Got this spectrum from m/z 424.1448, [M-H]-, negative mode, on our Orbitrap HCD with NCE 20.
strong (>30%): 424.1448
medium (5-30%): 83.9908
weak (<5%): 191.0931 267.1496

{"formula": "C21H23N5O3S", "smiles": "O=C(c1cncs1)N1CCC(Cc2cn(CCc3ccccc3)nn2)(C(=O)O)CC1"}
